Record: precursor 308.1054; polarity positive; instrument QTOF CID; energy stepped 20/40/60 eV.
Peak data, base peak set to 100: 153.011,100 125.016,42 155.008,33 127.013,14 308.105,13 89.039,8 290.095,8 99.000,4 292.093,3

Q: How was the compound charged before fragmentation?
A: [M+H]+
Q: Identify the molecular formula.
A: C16H18ClNO3
Q: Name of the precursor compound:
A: 6-(4-chloro-2-methylbenzoyl)-6-azaspiro[2.5]octane-1-carboxylic acid
Q: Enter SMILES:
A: Cc1cc(Cl)ccc1C(=O)N1CCC2(CC1)CC2C(=O)O
